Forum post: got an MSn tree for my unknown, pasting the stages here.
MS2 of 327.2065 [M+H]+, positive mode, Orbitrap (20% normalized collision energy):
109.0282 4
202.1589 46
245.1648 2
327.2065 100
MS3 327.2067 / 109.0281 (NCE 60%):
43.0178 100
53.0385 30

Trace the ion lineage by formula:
C20H27N2O2+, minus C14H22N2 gives C6H5O2+
{"formula": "C20H26N2O2", "smiles": "C(=O)(NN=C(C)c1ccc(CCCCCC)cc1)c1ccoc1C"}
